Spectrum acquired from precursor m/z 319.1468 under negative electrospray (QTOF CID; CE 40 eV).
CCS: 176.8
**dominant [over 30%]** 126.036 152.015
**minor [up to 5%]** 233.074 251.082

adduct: [M-H]-
formula: C17H21FN2O3
precursor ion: C17H20FN2O3-
fragments: 152.015 C7H3FNO2-; 126.036 C6H5FNO-
smiles: O=C1CCCC(C(=O)Nc2ccc(F)cc2OC2CCCC2)N1
name: (2R)-N-[2-(cyclopentyloxy)-4-fluorophenyl]-6-oxopiperidine-2-carboxamide
